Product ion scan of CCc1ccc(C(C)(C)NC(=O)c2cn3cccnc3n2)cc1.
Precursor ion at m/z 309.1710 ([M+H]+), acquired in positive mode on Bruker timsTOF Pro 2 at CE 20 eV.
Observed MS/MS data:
163.0621	100
309.1716	33
147.1173	31
146.0352	7
CCS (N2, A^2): 244.6
